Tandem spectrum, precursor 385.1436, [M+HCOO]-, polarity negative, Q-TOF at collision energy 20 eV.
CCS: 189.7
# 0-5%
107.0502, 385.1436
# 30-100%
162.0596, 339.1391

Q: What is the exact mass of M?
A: 340.1457
Q: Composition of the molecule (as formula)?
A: C16H24N2O4S
Q: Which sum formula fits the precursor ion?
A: C17H25N2O6S-
Q: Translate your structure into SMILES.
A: Cc1cccc(OCCNC(=O)N2CCC(C)S(=O)(=O)CC2)c1
